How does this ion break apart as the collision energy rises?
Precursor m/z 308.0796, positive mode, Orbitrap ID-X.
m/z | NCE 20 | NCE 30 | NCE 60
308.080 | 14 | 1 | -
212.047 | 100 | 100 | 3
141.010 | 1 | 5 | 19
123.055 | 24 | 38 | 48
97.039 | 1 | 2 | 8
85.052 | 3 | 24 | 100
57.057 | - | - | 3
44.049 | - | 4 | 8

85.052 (C4H7NO+) becomes the base peak at high energy, while 212.047 (C10H11ClNO2+) holds that role at low energy.
Adduct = [M+H]+
Fragments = 212.047 C10H11ClNO2+, 141.010 C7H6ClO+, 123.055 C6H7N2O+, 85.052 C4H7NO+
Formula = C14H14ClN3O3
Smiles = O=C(COc1ccc(Cl)cc1)NCCn1ncccc1=O
